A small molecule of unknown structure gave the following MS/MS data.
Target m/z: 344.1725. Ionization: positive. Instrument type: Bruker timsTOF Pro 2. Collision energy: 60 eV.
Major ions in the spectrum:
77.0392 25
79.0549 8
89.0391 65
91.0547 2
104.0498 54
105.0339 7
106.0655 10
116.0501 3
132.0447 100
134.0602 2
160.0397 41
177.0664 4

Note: [M+H]+ assumed; M = 344.1725 - 1.0073 = 343.1652 Da.
Within 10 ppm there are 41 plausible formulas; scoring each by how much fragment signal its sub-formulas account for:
C17H21N5O3 +2.3 ppm, 100%
C12H22ClN9O +4.8 ppm, 100%
C11H22N9O2P +5.3 ppm, 100%
C12H19F2N9O -8.3 ppm, 100%
C15H20F3N5O +9.4 ppm, 100%
Rather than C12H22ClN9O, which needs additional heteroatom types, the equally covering C17H21N5O3 is selected (+2.3 ppm, RDBE 10).
The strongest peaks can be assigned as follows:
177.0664 C9H9N2O2+, loss of C8H13N3O
160.0397 C9H6NO2+, loss of C8H16N4O
132.0447 C8H6NO+, loss of C9H16N4O2
106.0655 C7H8N+, loss of C10H14N4O3
105.0339 C7H5O+, loss of C10H17N5O2; benzoyl
104.0498 C7H6N+, loss of C10H16N4O3
89.0391 C7H5+, loss of C10H17N5O3
79.0549 C6H7+, loss of C11H15N5O3
77.0392 C6H5+, loss of C11H17N5O3; phenyl
Fragment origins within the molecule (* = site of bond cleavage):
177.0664 *C(=O)c1ccc(CNC(N)=O)cc1
160.0397 *C(=O)NCc1ccc(C(*)=O)cc1
106.0655 *NCc1ccc(*)cc1
105.0339 *C(=O)c1ccc(*)cc1
Assigned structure c1cc(C(=O)N2CCC(c3nc(C)no3)CC2)ccc1CNC(N)=O; molecular formula C17H21N5O3.
